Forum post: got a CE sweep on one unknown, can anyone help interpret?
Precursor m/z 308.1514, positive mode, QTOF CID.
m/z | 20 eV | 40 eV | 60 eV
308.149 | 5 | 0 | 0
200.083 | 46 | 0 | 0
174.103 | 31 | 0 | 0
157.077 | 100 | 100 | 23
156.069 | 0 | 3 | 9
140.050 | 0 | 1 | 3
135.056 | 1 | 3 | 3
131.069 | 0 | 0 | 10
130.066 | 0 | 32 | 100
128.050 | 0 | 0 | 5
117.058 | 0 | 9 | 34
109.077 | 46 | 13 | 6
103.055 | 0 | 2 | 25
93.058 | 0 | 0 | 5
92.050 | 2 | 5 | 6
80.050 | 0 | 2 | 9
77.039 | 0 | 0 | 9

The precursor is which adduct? [M+H]+. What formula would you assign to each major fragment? 200.083 C11H10N3O+; 174.103 C10H12N3+; 157.077 C10H9N2+; 117.058 C8H7N+; 109.077 C6H9N2+. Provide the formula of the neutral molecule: C17H17N5O. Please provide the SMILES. O=C(NCc1cccnc1)NCc1ccccc1-n1cccn1.
